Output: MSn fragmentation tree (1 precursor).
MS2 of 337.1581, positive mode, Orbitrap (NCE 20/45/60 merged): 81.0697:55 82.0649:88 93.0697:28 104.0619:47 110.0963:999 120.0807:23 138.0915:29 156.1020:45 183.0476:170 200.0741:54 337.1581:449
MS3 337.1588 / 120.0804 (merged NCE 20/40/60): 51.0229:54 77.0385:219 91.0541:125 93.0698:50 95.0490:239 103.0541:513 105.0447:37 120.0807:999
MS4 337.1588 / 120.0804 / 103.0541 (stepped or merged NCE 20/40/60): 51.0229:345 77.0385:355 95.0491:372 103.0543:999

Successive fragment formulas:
C17H25N2O3S+, minus C9H15NO3S gives C8H10N+, minus H3N gives C8H7+
Precursor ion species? [M+H]+. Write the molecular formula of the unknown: C17H24N2O3S. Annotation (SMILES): CS(=O)(=O)c1ccccc1CCNC(=O)C12CCCC1NCC2.
